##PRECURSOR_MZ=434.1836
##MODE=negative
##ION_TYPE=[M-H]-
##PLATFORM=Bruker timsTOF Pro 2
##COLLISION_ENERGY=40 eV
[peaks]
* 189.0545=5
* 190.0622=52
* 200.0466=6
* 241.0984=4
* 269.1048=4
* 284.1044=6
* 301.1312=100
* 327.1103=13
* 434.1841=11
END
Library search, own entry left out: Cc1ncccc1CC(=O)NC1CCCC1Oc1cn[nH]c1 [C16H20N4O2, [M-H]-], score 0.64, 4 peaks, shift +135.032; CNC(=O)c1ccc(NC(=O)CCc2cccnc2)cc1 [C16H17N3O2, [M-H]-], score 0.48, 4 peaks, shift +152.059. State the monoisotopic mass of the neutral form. 435.1907. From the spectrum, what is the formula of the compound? C23H25N5O4. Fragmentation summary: 327.1103 C16H15N4O4-, 301.1312 C15H17N4O3-, 284.1044 C15H14N3O3-, 200.0466 C10H6N3O2-, 190.0622 C9H8N3O2-. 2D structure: C(=O)(NCc1ccccc1)NC1(C(=O)Nc2ccc3[nH]nc(C(=O)OC)c3c2)CCCC1. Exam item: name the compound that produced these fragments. methyl 5-{1-[(benzylcarbamoyl)amino]cyclopentaneamido}-1H-indazole-3-carboxylate.
